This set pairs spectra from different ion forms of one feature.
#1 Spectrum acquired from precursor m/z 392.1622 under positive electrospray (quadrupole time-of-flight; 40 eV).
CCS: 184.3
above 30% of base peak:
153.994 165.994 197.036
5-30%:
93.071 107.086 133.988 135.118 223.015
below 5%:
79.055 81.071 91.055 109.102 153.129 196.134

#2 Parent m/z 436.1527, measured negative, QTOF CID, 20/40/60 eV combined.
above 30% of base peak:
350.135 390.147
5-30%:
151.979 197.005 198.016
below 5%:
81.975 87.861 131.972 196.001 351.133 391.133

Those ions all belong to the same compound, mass 391.1549 from 392.1622 as [M+H]+; 391.1545 from 436.1527 as [M+HCOO]-.
- Which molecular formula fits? C17H24F3N3O2S
- Major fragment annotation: from the [M+H]+ precursor, 223.015 C7H6F3N2OS+, 197.036 C6H8F3N2S+, 165.994 C5H3F3NS+, 153.994 C4H3F3NS+, 109.102 C8H13+
- Tentative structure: CN(Cc1nc(C(F)(F)F)cs1)C(=O)NC1CCOC2(CCCCC2)C1
